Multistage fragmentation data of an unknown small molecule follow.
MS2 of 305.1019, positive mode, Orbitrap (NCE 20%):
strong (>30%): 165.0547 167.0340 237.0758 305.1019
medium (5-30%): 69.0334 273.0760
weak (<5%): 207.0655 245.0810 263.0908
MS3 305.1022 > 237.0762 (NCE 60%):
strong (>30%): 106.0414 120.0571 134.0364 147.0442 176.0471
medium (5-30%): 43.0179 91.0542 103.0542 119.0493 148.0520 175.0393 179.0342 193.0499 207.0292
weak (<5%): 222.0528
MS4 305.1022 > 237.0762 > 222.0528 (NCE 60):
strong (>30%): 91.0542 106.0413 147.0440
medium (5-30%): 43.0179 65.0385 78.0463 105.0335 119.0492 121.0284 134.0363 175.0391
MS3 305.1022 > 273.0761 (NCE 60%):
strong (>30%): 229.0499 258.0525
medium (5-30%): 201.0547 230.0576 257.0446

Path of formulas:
C16H17O6+ -(C4H4O)-> C12H13O5+ -(CH3)-> C11H10O5+
C16H17O6+ -(CH4O)-> C15H13O5+
Adduct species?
[M+H]+
Deduce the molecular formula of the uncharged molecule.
C16H16O6
Structure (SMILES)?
COC1=CC(=O)CC(C)C12Oc1cc(OC)cc(O)c1C2=O
